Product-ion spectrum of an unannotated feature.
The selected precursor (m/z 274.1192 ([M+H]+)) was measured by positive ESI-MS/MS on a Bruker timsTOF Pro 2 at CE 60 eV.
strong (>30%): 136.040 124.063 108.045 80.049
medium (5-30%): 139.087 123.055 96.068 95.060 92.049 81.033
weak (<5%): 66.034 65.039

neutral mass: 273.1113
precursor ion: C14H16N3O3+
formula: C14H15N3O3
rdbe: 9
groups: amide, methoxy, pyridine
smiles: COc1ccc(C)nc1NC(=O)c1ccc(C)[nH]c1=O
